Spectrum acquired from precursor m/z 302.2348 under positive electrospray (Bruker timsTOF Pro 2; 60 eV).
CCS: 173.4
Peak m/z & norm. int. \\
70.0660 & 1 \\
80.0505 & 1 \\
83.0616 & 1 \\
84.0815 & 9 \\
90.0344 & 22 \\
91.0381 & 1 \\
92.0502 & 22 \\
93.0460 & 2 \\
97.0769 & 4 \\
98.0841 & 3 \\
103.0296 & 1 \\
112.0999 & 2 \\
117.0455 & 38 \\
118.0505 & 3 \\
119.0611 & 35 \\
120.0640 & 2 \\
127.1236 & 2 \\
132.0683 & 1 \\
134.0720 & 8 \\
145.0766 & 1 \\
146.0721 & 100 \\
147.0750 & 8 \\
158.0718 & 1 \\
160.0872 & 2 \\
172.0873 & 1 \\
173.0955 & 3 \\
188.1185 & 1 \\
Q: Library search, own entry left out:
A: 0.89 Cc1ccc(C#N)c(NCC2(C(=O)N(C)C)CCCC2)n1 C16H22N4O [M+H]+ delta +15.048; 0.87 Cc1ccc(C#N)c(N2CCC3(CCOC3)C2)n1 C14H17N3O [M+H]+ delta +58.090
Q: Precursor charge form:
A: [M+H]+
Q: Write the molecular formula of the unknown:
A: C17H27N5
Q: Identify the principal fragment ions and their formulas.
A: 146.0721 C8H8N3+; 119.0611 C7H7N2+; 117.0455 C7H5N2+; 92.0502 C6H6N+; 90.0344 C6H4N+
Q: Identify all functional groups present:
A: tertiary amine; nitrile; pyridine; piperazine
Q: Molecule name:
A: 2-({2-[(4-ethylpiperazin-1-yl)methyl]propyl}amino)-6-methylpyridine-3-carbonitrile
Q: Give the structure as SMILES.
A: CCN1CCN(CC(C)CNc2nc(C)ccc2C#N)CC1
